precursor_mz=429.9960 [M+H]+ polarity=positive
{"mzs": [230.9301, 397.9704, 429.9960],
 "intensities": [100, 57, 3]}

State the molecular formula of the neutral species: C16H16INO3S. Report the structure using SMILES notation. COC(=O)c1cc(C(C)C)sc1NC(=O)c1ccccc1I. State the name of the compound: methyl 2-[(2-iodobenzoyl)amino]-5-isopropyl-3-thiophenecarboxylate. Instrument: Orbitrap ID-X. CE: 15% (normalized).
